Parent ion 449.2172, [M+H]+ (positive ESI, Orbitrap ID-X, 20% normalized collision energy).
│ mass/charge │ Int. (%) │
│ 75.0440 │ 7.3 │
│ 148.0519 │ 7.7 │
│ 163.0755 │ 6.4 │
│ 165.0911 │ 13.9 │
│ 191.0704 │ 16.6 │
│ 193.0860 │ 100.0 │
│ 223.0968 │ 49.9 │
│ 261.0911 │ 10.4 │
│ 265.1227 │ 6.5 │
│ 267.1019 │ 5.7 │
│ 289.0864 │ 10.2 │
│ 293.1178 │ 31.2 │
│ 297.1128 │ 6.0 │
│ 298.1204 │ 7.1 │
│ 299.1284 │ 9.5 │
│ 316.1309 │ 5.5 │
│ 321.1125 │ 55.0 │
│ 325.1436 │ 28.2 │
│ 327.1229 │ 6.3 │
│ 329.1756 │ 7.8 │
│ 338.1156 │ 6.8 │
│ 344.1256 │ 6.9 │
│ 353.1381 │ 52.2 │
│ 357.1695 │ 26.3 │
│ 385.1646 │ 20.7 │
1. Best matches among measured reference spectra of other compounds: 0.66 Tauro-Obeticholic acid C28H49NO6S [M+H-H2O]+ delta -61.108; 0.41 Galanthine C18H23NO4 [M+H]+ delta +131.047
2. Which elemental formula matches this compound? C24H32O8
3. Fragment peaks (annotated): 353.1381 C21H21O5+; 223.0968 C12H15O4+; 193.0860 C11H13O3+
4. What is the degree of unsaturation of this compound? 9
5. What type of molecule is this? Organooxygen compounds
6. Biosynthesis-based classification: Shikimates and Phenylpropanoids / Lignans / Neolignans
7. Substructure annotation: ketone, methoxy
8. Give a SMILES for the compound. C=CCC12C=C(OC)C(=O)C(OC)(OC)C1C1C(C=CC)=CC2(OC)C(=O)C1(OC)OC
9. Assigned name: Isoasatone A
10. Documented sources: Asarum splendens, Asarum fauriei, Asarum chingchengense
